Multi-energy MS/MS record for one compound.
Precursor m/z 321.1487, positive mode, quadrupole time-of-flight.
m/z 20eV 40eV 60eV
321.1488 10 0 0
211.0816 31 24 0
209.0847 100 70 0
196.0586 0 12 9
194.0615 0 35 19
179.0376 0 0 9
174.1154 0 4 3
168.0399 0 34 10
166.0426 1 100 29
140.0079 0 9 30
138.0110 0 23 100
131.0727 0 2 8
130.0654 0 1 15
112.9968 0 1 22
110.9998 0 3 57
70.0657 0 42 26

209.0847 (C11H14ClN2+) dominates at low energy and 138.0110 (C7H5ClN+) at high energy.
ADDUCT	[M+H]+
FRAGMENTS	209.0847 C11H14ClN2+; 166.0426 C9H9ClN+; 138.0110 C7H5ClN+; 130.0654 C9H8N+; 110.9998 C6H4Cl+; 70.0657 C4H8N+
FORMULA	C16H21ClN4O
SMILES	Clc1cccc(N2CCN(Cc3nnc(C(C)C)o3)CC2)c1
